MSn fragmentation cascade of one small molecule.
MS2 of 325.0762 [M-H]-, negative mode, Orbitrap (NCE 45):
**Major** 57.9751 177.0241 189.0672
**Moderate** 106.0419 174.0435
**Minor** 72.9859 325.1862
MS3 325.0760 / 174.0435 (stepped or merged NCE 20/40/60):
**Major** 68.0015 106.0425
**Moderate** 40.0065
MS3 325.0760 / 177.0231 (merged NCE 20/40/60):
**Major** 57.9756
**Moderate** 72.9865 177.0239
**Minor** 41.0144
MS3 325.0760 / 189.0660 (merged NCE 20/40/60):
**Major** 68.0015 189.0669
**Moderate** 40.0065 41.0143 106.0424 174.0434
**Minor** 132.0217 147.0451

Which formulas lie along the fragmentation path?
C16H13N4O2S-, minus C9H8O2 gives C7H5N4S-
- Which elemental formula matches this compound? C16H14N4O2S
- Report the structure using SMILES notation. COc1ccc(CC(=O)Nc2nnc(-c3cccnc3)s2)cc1
- What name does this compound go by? EiM08-38386
